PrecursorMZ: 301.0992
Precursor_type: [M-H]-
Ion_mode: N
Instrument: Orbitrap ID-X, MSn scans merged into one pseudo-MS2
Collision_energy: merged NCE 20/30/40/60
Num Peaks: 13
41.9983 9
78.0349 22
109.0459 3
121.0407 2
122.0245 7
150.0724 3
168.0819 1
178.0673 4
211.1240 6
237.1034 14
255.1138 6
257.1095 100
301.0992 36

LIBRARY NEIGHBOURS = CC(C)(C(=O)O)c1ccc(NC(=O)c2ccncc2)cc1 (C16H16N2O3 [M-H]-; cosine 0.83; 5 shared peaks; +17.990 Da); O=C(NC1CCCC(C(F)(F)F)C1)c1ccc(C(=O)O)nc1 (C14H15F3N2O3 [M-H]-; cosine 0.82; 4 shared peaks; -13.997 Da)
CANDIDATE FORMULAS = C14H17F3N2S (+0.1 ppm), C16H15FN2O3 (-0.6 ppm), C13H19ClF4O (+1.4 ppm), C8H17ClF2N6O2 (-1.6 ppm), C11H24ClFN2S2 (+3.7 ppm); 26 CHNOPSFCl formulas within 5 ppm
FORMULA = C16H15FN2O3
DIAGNOSTIC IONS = 41.9983 = cyanate
SMILES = O=C(NCCCc1cccc(F)c1)c1ccnc(C(=O)O)c1
